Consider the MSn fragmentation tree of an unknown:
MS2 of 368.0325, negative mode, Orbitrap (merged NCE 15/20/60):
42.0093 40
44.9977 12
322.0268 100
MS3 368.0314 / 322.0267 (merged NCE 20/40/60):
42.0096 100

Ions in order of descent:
C14H12Cl2N5O3-, minus CH2O2 gives C13H10Cl2N5O-
{"adduct": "[M+HCOO]-", "formula": "C13H11Cl2N5O", "smiles": "c1(CNc2nnnn2C)ccc(-c2ccc(Cl)cc2Cl)o1"}
